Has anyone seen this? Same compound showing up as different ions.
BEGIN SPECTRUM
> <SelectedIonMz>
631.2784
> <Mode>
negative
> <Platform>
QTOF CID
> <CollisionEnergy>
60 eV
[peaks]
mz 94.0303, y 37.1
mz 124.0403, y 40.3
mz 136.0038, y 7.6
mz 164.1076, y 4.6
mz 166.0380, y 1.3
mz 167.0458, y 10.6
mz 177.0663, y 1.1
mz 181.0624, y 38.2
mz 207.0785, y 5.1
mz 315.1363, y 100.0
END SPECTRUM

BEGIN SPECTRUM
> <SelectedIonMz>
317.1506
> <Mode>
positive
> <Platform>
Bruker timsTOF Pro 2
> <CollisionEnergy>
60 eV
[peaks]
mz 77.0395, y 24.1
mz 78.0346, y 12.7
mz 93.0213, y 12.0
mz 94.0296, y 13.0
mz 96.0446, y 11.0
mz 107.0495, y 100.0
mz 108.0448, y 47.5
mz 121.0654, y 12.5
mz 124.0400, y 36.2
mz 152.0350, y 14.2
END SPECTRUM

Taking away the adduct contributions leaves 316.1428 from 631.2784 as [2M-H]-, 316.1433 from 317.1506 as [M+H]+.
1. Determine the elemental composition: C17H20N2O4
2. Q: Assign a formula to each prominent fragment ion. from the [2M-H]- precursor, 315.1363 C17H19N2O4-, 181.0624 C8H9N2O3-, 167.0458 C7H7N2O3-, 124.0403 C6H6NO2-, 94.0303 C5H4NO-
3. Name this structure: N-[1-(4-hydroxyphenyl)propan-2-yl]-4-methoxy-N-methyl-6-oxo-1,6-dihydropyridine-3-carboxamide
4. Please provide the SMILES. COc1cc(=O)[nH]cc1C(=O)N(C)C(C)Cc1ccc(O)cc1
